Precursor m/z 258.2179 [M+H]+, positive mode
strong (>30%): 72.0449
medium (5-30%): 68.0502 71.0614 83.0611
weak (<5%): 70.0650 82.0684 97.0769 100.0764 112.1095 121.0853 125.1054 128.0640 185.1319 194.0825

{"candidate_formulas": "C13H27N3O2 (+1.2 ppm)", "formula": "C13H27N3O2", "fragments": "100.0764 C5H10NO+, 83.0611 C4H7N2+, 72.0449 C3H6NO+, 71.0614 C3H7N2+, 68.0502 C4H6N+", "smiles": "CCC(CO)N1CCN(C(=O)N(CC)CC)CC1", "instrument": "Bruker timsTOF Pro 2", "collision_energy": "60 eV", "ccs": "159.1"}
